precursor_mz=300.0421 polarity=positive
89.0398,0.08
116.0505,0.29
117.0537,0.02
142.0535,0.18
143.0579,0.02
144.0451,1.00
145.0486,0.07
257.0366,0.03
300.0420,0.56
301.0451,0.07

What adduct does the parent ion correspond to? [M+H]+. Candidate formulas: C15H10NO4P (+0.3 ppm), C12H8F3N3OS (+2.7 ppm), C8H8F3N3O6 (-5.7 ppm); 55 CHNOPSFCl formulas within 10 ppm. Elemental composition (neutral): C12H8F3N3OS. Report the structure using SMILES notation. n1nc(SCC(F)(F)F)oc1-c1c[nH]c2ccccc12. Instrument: Bruker timsTOF Pro 2. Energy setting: stepped 20/40/60 eV. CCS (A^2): 163.0.
